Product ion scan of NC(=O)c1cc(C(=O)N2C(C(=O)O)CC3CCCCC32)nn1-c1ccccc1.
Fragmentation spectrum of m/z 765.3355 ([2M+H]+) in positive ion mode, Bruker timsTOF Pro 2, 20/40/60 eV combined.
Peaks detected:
strong (>30%): 337.1673 383.1720
medium (5-30%): 214.0619
weak (<5%): 124.1129 231.0881 257.1043
Collision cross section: 272.6
